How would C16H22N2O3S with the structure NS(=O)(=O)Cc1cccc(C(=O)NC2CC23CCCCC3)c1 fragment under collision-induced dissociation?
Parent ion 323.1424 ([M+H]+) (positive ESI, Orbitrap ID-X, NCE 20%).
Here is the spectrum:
**+++ [>30%]** 109.101, 134.060, 198.022
**++ [5-30%]** 117.070, 215.049, 323.143
**+ [<5%]** 67.054, 145.065, 151.087, 227.049
